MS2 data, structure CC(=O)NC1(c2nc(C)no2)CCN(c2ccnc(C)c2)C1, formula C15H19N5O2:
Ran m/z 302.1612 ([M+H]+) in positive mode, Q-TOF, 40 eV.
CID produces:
Tall (30-100%): m/z 121.077 [C7H9N2+],159.092 [C10H11N2+],176.119 [C10H14N3+],187.088 [C11H11N2O+],218.130 [C12H16N3O+],229.109 [C12H13N4O+],243.124 [C13H15N4O+],260.151 [C13H18N5O+]
